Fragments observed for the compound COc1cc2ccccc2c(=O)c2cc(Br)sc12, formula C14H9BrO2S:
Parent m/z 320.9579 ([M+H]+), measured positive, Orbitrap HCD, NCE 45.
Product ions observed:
over 30%: 199.022 [C12H7OS+], 214.046 [C13H10OS+], 242.041 [C14H10O2S+], 288.934 [C13H6BrOS+]
5 to 30%: 182.019 [C12H6S+], 277.941 [C12H7BrOS+]
